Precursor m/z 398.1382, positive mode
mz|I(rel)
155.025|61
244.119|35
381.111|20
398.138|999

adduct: [M+H]+
neutral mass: 397.1306
formula: C20H20ClN5O2
fragments: 244.119 C12H14N5O+; 155.025 C8H8ClO+
rdbe: 13
smiles: NC(=O)c1cnc(NCCc2ccc(O)c(Cl)c2)nc1NCc1ccccc1
instrument: Orbitrap ID-X
collision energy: NCE 20%
